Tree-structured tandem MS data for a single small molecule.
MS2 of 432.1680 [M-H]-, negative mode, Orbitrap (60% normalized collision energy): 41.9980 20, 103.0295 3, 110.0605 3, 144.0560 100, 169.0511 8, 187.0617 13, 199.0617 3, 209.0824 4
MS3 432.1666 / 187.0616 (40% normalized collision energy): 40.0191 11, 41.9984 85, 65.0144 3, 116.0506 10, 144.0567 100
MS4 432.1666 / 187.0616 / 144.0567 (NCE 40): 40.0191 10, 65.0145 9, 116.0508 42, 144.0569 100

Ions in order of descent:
C23H22N5O4-, minus C14H15NO3 gives C9H7N4O-, minus CHNO gives C8H6N3-
{"formula": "C23H23N5O4", "name": "N-[(2H-1,3-BENZODIOXOL-5-YL)METHYL]-1-[5-(PYRIDIN-4-YL)-1H-PYRAZOLE-3-CARBONYL]PIPERIDINE-3-CARBOXAMIDE", "smiles": "O=C(NCc1ccc2c(c1)OCO2)C1CCCN(C(=O)c2cc(-c3ccncc3)n[nH]2)C1"}
